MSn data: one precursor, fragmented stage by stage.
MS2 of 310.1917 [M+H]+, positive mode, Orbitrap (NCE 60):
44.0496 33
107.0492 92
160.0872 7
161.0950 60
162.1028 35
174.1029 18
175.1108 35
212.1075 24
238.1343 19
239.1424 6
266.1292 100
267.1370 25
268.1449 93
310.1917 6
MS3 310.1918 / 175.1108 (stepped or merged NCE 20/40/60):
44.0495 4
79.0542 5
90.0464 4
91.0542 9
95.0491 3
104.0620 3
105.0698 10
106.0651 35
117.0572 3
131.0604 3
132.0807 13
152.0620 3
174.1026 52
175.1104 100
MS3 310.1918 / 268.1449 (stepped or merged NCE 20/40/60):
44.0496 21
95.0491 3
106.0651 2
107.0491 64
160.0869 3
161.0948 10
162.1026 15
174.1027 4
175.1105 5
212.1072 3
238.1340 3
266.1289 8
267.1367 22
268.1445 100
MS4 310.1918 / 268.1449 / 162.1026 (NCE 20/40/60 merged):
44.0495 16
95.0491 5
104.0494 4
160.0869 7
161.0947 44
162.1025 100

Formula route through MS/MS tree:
C19H24N3O+, minus C3H6 gives C16H18N3O+, minus C7H6O gives C9H12N3+
FORMULA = C19H23N3O
CLASS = Benzenoids > Benzene and substituted derivatives > Diphenylmethanes
SMILES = c1cc(Cc2ccc(OC(C)C)cc2)ccc1NC1=NCCN1
